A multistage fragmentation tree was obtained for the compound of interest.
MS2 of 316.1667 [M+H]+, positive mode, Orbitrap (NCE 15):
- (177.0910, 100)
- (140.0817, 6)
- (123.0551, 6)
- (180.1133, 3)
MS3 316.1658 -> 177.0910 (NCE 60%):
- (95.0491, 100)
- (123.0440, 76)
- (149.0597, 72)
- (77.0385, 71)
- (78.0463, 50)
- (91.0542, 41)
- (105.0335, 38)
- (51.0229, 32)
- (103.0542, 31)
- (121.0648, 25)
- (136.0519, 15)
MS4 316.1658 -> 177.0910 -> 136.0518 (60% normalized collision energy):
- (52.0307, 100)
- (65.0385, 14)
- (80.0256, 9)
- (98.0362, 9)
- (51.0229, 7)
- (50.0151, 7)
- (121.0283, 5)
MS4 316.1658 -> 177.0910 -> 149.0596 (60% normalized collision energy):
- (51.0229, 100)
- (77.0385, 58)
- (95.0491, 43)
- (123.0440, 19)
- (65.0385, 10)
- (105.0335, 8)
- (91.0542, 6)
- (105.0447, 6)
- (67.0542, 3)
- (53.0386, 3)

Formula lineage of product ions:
C17H22N3O3+ -(C6H9N3O)-> C11H13O2+ -(C3H5)-> C8H8O2+
C17H22N3O3+ -(C6H9N3O)-> C11H13O2+ -(C2H4)-> C9H9O2+
Formula	C17H21N3O3
Smiles	CCC(NC(=O)c1cnn(C)c1C)c1ccc2c(c1)OCCO2
